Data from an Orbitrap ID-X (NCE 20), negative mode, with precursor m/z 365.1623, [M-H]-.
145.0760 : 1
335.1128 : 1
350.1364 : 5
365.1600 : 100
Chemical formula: C20H22N4O3. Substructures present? methoxy; aniline nitrogen; benzene ring. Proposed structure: COc1ccc(Cc2n[nH]c(Nc3cc(C)cc(C)c3)nc2=O)cc1OC.
